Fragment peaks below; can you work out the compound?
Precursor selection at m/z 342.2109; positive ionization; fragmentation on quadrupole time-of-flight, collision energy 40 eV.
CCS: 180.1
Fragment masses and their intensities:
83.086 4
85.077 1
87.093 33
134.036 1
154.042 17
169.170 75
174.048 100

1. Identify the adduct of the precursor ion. [M+H]+
2. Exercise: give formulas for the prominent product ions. 174.048 C6H6F2N3O+, 169.170 C10H21N2+, 87.093 C4H11N2+
3. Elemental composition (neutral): C16H25F2N5O
4. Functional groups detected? tertiary amine, urea, piperazine, pyrazole
5. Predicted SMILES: O=C(Nc1ccn(CC(F)F)n1)N1CCN(C2CCCCC2)CC1
